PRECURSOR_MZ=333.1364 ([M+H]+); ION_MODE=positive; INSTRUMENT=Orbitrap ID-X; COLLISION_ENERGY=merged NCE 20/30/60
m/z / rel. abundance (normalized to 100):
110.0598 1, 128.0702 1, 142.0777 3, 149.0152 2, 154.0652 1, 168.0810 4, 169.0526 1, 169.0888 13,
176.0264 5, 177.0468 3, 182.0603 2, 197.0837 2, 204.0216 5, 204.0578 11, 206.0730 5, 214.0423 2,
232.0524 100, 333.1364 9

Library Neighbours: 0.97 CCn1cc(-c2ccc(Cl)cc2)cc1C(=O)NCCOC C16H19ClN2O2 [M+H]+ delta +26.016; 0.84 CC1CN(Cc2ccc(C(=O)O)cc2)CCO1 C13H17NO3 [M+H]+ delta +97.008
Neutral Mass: 332.1292
Candidate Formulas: C18H21ClN2O2 (-0.1 ppm), C9H23ClFN6O2P (-0.4 ppm), C8H19ClF2N8O2 (+1.1 ppm), C9H25N4O5PS (+2.4 ppm), C16H20N4O2S (-4.7 ppm); 29 CHNOPSFCl formulas within 5 ppm
Formula: C18H21ClN2O2
Rdbe: 9
Name: 4-(4-CHLOROPHENYL)-1-ETHYL-N-[(OXOLAN-2-YL)METHYL]-1H-PYRROLE-2-CARBOXAMIDE
Smiles: c1cc(-c2cc(C(=O)NCC3CCCO3)n(CC)c2)ccc1Cl
